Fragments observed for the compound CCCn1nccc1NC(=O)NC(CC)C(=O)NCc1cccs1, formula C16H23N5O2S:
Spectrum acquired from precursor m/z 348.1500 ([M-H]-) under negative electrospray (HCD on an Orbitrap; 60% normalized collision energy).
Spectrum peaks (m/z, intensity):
82.9953, 999; 41.9979, 388 CNO-; 82.0402, 337; 197.0740, 95; 97.0035, 90; 111.0554, 64; 194.0140, 48; 110.0060, 22; 118.0323, 21
